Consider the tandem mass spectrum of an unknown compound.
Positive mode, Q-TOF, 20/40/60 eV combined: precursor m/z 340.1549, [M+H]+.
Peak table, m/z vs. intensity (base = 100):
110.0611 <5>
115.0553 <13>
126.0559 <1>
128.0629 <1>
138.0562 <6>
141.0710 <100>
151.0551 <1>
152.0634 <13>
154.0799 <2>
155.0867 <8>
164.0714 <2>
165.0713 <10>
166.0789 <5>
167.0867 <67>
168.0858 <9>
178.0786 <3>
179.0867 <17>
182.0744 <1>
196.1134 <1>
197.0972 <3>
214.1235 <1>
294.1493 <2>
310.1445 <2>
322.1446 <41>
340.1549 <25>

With [M+H]+ as the ion type, we get M = 340.1549 - 1.0073 = 339.1476.
Q: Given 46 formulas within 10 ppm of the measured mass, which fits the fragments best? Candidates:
C13H21N7O2S -0.4 ppm, 97%
C11H23FN5O4P +1.3 ppm, 97%
C20H21NO4 +1.7 ppm, 97%
C13H18FN7O3 +6.2 ppm, 97%
Fragment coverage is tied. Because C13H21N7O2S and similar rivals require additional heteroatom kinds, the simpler C20H21NO4 is chosen (+1.7 ppm; RDBE 11).
Peak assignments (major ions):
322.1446 C20H20NO3+, loss of water (H2O)
179.0867 C14H11+, loss of C6H11NO4
167.0867 C13H11+, loss of C7H11NO4
166.0789 C13H10+, loss of C7H12NO4
165.0713 C13H9+, loss of C7H13NO4
155.0867 C12H11+, loss of C8H11NO4
152.0634 C12H8+, loss of C8H14NO4
141.0710 C11H9+, loss of C9H13NO4
138.0562 C7H8NO2+, loss of C13H14O2
Portions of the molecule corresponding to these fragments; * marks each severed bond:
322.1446 *C(=O)C1CC(C(=O)N2CC(OCc3cccc4ccccc34)C2)C1
141.0710 *Cc1cccc2ccccc12
The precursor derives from 3-{3-[(naphthalen-1-yl)methoxy]azetidine-1-carbonyl}cyclobutane-1-carboxylic acid (C20H21NO4), SMILES O=C(O)C1CC(C(=O)N2CC(OCc3cccc4ccccc34)C2)C1.
